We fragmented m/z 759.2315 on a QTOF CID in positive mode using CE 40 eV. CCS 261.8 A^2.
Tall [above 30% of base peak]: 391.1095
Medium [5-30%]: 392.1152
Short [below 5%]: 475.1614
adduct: [2M+Na]+
formula: C15H15F3N6O2
precursor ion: C30H30F6N12NaO4+
